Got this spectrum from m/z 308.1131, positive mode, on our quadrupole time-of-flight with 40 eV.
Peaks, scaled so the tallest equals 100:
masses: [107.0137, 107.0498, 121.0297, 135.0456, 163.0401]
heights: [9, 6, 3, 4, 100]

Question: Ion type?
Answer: [M+H]+
Question: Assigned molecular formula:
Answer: C15H17NO6
Question: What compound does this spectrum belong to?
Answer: 2-[4-(2,3-dihydro-1,4-benzodioxine-5-carbonyl)morpholin-2-yl]acetic acid
Question: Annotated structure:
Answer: O=C(O)CC1CN(C(=O)c2cccc3c2OCCO3)CCO1
